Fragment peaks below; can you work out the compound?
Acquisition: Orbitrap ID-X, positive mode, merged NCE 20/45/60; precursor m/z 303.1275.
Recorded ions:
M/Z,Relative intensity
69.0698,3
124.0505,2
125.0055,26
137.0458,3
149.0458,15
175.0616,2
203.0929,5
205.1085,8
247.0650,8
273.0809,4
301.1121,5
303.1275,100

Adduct [M+H]+ -> M = 303.1275 - 1.0073 = 302.1202 Da
19 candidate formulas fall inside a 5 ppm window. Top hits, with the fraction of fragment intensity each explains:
C15H18N4OS +0.3 ppm, 100%
C7H20ClFN8S -0.6 ppm, 43%
C12H19FN4O2S -3.5 ppm, 71%
C12H16F2N4O3 +3.9 ppm, 39%
Consensus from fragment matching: C15H18N4OS (+0.3 ppm error, RDBE 9).
What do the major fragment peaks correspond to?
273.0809 C13H13N4OS+, loss of C2H6
247.0650 C11H11N4OS+, loss of C4H8
205.1085 C10H13N4O+, loss of C5H6S
203.0929 C10H11N4O+, loss of C5H8S
149.0458 C6H5N4O+, loss of C9H14S
125.0055 C6H5OS+, loss of C9H14N4
Bond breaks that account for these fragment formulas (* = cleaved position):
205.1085 *C(=O)Nc1cnc(N2CCCCC2)nc1
203.0929 *C(=O)Nc1cnc(N2CCCCC2)nc1
125.0055 *C(=O)c1sccc1C
Here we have 3-METHYL-N-[2-(PIPERIDIN-1-YL)PYRIMIDIN-5-YL]THIOPHENE-2-CARBOXAMIDE, C15H18N4OS, whose SMILES is Cc1ccsc1C(=O)Nc1cnc(N2CCCCC2)nc1.
